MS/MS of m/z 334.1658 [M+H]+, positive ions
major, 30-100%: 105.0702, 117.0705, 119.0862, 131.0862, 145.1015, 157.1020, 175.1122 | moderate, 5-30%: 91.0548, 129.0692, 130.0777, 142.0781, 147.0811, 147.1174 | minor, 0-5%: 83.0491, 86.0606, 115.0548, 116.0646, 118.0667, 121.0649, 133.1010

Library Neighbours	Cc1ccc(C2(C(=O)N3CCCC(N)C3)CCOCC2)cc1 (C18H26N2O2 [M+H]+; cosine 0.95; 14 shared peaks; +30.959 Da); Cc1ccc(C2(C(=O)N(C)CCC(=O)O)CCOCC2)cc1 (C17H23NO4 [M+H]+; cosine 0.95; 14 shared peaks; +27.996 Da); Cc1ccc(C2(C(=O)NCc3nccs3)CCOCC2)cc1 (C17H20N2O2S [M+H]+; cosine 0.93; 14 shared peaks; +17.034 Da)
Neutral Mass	333.1576
Formula	C18H23NO5
Fragments	145.1015 C11H13+; 117.0705 C9H9+; 105.0702 C8H9+
Smiles	Cc1ccc(C2(C(=O)N3CCOC(C(=O)O)C3)CCOCC2)cc1
Instrument	Bruker timsTOF Pro 2
Collision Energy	40 eV
Ccs	170.0
